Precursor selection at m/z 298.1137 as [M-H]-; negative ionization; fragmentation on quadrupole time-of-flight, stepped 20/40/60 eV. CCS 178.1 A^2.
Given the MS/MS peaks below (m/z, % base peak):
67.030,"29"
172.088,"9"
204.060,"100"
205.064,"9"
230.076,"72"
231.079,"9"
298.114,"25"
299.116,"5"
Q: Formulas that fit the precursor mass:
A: C15H17N5S (+1.7 ppm), C11H22FNO5S (+2.4 ppm), C12H23F2NOS2 (+6.9 ppm), C10H23FN3O2PS (-7.6 ppm); 30 CHNOPSFCl formulas within 10 ppm
Q: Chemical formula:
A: C15H17N5S
Q: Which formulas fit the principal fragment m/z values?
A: 230.076 C12H12N3S-, 204.060 C10H10N3S-, 172.088 C10H10N3-, 67.030 C3H3N2-
Q: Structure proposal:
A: CCc1ccc(-c2nnc(SCCn3ccnc3)[nH]2)cc1
